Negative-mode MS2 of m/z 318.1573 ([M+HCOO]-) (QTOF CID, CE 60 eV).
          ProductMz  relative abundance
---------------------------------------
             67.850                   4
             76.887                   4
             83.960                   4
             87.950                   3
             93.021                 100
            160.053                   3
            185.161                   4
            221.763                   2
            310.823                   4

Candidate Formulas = C14H19N5O (+0.5 ppm), C6H21ClFN9 (-0.6 ppm), C11H20FN5O2 (-3.7 ppm), C12H24N3O2P (-5.6 ppm); 9 CHNOPSFCl formulas within 10 ppm
Formula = C14H19N5O
Fragments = 93.021 C3HN4-
Smiles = N#Cc1ncn(CC(=O)NC2CC2C2CCCCC2)n1
